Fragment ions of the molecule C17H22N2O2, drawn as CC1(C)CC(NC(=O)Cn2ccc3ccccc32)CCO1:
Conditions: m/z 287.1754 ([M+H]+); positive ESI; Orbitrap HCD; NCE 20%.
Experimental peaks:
95.0854 (100%) 175.0865 (42%) 201.1020 (27%) 231.1127 (20%) 113.0960 (20%) 69.0697 (16%) 130.0650 (16%) 213.1022 (12%) 287.1751 (10%) 168.0806 (3%) 156.0806 (2%)
